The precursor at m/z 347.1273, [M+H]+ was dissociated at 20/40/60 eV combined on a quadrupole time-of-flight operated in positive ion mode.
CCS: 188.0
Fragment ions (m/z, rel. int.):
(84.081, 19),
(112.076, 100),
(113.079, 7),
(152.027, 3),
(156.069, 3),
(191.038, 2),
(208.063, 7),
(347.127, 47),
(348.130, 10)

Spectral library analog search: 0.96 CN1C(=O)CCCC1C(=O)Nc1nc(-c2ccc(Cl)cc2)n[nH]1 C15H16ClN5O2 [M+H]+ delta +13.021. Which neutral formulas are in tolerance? C17H19ClN4O2 (+1.1 ppm), C17H27ClOS2 (+2.4 ppm), C14H22F4O3S (-7.4 ppm); 87 CHNOPSFCl formulas within 10 ppm. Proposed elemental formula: C17H19ClN4O2. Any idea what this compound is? N-[1-(3-chlorophenyl)-5-methyl-1H-pyrazol-4-yl]-1-methyl-6-oxopiperidine-2-carboxamide. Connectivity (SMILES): Cc1c(NC(=O)C2CCCC(=O)N2C)cnn1-c1cccc(Cl)c1.
